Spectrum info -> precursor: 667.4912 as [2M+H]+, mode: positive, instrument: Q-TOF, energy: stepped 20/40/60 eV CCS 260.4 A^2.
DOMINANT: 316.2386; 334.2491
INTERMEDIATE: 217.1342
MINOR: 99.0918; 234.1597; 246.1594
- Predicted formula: C19H31N3O2
- Anyone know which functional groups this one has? amide, alcohol, tertiary amine, benzene ring, piperazine
- SMILES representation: CC(C)C(C)(O)CNC(=O)c1cccc(CN2CCN(C)CC2)c1
